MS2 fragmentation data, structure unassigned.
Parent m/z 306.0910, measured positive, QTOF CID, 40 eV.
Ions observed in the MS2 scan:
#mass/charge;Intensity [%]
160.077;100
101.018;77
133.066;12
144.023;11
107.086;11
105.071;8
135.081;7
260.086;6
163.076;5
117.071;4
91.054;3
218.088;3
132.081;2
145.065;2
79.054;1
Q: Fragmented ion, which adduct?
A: [M+H]+
Q: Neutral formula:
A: C14H15N3O3S
Q: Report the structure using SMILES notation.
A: Cc1ccc(C(NC(=O)c2snnc2C)C(=O)O)cc1C
